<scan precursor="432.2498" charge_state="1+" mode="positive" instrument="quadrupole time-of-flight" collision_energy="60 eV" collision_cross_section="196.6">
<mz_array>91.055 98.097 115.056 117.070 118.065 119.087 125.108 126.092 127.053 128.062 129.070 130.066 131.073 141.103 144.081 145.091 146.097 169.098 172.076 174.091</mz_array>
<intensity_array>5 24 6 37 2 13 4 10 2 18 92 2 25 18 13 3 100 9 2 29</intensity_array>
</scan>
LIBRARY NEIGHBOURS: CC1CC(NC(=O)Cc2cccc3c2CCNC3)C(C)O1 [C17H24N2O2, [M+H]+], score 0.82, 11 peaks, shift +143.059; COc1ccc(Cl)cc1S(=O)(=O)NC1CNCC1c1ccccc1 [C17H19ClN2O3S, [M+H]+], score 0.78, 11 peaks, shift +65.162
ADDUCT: [M+H]+
FORMULA: C23H33N3O5
FRAGMENTS: 174.091 C11H12NO+, 146.097 C10H12N+, 131.073 C9H9N+, 129.070 C10H9+, 117.070 C9H9+
SMILES: C1CCN(C(=O)OC(C)(C)C)C(CNC(=O)C(=O)N2CCc3ccccc3C2CO)C1
